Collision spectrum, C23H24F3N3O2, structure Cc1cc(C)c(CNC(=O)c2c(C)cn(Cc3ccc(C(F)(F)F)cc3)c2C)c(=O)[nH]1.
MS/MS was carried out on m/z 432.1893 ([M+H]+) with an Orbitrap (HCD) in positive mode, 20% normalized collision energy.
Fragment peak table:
strong (>30%): 136.0756 [C8H10NO+] 280.0943 [C15H13F3NO+]
medium (5-30%): 119.0855 124.0756 [C7H10NO+] 179.0816 [C9H11N2O2+] 432.1886 [C23H25F3N3O2+]
weak (<5%): 135.0804 254.1150 [C14H15F3N+] 297.1210 [C15H16F3N2O+]
